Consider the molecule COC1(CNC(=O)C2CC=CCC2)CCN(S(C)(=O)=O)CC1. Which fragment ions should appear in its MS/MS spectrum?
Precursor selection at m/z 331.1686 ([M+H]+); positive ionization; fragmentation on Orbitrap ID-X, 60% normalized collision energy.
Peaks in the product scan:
67.054	4	C5H7+
79.054	16	C6H7+
81.069	100	C6H9+
84.080	5	C5H10N+
94.065	13	C6H8N+
95.073	10	C6H9N+
96.080	22	C6H10N+
174.059	19	C7H12NO2S+
